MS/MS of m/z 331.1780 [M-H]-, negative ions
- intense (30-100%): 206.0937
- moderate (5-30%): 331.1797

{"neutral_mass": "332.1848", "formula": "C17H24N4O3", "fragments": "206.0937 C10H12N3O2-", "name": "N-cyclohexyl-4-(6-hydroxypyridine-3-carbonyl)piperazine-1-carboxamide", "smiles": "O=C(NC1CCCCC1)N1CCN(C(=O)c2ccc(O)nc2)CC1", "instrument": "Bruker timsTOF Pro 2", "collision_energy": "40 eV", "ccs": "193.1"}
